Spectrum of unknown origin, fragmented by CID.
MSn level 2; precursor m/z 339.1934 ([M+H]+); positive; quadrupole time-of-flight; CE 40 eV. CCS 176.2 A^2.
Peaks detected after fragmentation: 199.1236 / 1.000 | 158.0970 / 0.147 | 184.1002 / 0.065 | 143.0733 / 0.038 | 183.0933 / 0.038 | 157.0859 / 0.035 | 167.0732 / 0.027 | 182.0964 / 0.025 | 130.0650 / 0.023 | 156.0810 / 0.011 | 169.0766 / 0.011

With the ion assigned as [M+H]+, the free molecule has mass 339.1934 - 1.0073 = 338.1861.
10 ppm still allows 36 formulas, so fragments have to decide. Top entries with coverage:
C15H23FN6O2 -1.6 ppm, 97%
C18H22N6O +1.8 ppm, 98%
C16H27N4O2P -3.1 ppm, 97%
C15H26N6OS -8.2 ppm, 93%
Tie-break: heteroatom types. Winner C18H22N6O (+1.8 ppm, RDBE 11); runner-up C15H23FN6O2 needs more element kinds.
Peak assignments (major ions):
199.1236 C13H15N2+, loss of C5H8N4O
184.1002 C12H12N2+, loss of C6H11N4O
183.0933 C12H11N2+, loss of C6H12N4O
Fragmentation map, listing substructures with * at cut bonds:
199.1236 *Cc1c(C)nn(-c2ccccc2C)c1C
184.1002 *c1c(C)nn(-c2ccccc2C)c1C
183.0933 *c1c(C)nn(-c2ccccc2C)c1C
Best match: Cc1ccccc1-n1nc(C)c(CN(C)C(=O)Cn2cncn2)c1C [C18H22N6O]
